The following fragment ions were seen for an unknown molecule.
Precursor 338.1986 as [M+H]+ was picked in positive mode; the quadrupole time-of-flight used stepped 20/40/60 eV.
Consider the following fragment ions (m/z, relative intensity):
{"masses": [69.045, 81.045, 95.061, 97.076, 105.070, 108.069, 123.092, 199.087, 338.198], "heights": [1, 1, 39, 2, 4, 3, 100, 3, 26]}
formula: C19H23N5O
name: N-[1-(1-ethyl-1H-imidazol-2-yl)ethyl]-1-(2-phenylethyl)-1H-pyrazole-3-carboxamide
smiles: O=C(NC(C)c1nccn1CC)c1ccn(CCc2ccccc2)n1
